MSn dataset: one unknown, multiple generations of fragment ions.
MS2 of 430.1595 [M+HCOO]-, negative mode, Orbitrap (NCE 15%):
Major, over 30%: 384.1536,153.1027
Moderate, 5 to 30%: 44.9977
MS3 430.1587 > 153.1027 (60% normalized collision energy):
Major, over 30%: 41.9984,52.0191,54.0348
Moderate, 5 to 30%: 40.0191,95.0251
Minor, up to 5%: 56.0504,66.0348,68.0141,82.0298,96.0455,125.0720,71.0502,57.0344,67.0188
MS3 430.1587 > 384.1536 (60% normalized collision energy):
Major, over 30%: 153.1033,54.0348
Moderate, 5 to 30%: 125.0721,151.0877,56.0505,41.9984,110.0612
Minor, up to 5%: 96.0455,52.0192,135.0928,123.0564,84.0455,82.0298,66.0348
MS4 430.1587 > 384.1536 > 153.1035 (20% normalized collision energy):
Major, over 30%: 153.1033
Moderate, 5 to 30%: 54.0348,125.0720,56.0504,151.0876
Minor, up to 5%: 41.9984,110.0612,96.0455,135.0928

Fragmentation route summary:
C19H23F3N3O5- -(C11H10F3NO4)-> C8H13N2O-
C19H23F3N3O5- -(CH2O2)-> C18H21F3N3O3- -(C10H8F3NO2)-> C8H13N2O-
Formula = C18H22F3N3O3
Smiles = O=C(NC1CC1)C1CCCN1C(=O)NCCc1ccc(OC(F)(F)F)cc1
